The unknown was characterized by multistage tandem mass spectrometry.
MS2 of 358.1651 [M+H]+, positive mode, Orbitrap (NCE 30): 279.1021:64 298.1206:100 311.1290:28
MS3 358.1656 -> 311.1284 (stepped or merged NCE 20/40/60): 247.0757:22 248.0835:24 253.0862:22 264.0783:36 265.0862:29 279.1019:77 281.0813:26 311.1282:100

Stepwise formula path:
C20H24NO5+ -(CH5NO)-> C19H19O4+
Q: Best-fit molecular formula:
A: C20H23NO5
Q: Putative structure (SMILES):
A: COc1cc2c(cc1O)CC1c3c(cc(OC)c(OC)c3-2)CC[N+]1(C)[O-]
Q: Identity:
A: Rogersine beta-N-oxide
